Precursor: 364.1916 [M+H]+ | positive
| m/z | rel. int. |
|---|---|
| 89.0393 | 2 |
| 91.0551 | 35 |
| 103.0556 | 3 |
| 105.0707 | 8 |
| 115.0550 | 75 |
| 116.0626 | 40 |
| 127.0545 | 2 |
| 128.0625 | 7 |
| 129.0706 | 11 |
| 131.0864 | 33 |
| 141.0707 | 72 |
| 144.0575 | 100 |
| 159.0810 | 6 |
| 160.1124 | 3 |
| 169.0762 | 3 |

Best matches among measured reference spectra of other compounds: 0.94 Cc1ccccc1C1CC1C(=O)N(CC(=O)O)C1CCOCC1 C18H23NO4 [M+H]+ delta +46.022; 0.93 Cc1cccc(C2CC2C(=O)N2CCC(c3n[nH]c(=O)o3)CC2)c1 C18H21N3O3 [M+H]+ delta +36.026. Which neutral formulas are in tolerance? C18H28F3NOS (-0.1 ppm), C23H25NO3 (+2.4 ppm), C18H34ClNS2 (+6.1 ppm), C13H26ClF4N5 (+8.4 ppm); 45 CHNOPSFCl formulas within 10 ppm. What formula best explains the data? C23H25NO3. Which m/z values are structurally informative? 91.0551 = benzyl/tropylium. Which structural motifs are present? carboxylic acid, amide, benzene ring, piperidine. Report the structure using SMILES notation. C1CN(C(=O)C2CC2c2ccccc2C)CCC1(C(=O)O)c1ccccc1. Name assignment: 1-[2-(2-methylphenyl)cyclopropanecarbonyl]-4-phenylpiperidine-4-carboxylic acid. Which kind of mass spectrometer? Bruker timsTOF Pro 2. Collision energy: 60 eV. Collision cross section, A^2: 193.3.
